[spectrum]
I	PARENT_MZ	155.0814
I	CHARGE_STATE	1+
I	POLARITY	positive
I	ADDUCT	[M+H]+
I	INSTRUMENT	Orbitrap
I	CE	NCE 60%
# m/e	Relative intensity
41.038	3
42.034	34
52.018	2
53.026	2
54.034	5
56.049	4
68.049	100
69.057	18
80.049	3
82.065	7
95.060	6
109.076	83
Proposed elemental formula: C7H10N2O2
Canonical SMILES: n1(C)cc(CC(=O)O)c(C)n1
Identity: (1,3-dimethyl-1H-pyrazol-4-yl)acetic acid
